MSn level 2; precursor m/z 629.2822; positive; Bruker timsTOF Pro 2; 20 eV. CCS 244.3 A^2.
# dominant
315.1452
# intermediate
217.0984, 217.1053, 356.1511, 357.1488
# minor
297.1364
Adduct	[2M+H]+
Formula	C16H18N4O3
Fragments	315.1452 C16H19N4O3+, 217.0984 C12H13N2O2+
Groups	amide, lactam, aniline nitrogen, benzene ring
Smiles	Cc1cc(NC(=O)C(C)Nc2ccc3c(c2)NC(=O)CC3)no1
